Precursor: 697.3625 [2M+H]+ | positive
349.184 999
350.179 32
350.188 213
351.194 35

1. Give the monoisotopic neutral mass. 348.1773
2. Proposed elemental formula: C15H23F3N4O2
3. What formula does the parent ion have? C30H47F6N8O4+
4. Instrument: Bruker timsTOF Pro 2
5. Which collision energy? 40 eV
6. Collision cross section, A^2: 252.0
